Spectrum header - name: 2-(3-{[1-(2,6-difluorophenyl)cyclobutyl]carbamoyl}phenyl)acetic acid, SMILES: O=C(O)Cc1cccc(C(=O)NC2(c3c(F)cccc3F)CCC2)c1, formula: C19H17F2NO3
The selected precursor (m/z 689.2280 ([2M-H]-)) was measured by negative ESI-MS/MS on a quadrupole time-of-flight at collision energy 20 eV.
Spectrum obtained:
**ABUNDANT, above 30% of base peak** 300.121 [C18H16F2NO-]; 344.111 [C19H16F2NO3-]
**LESS ABUNDANT, 5-30%** 134.061 [C8H8NO-]; 280.115 [C18H15FNO-]; 689.229
CCS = 248.6
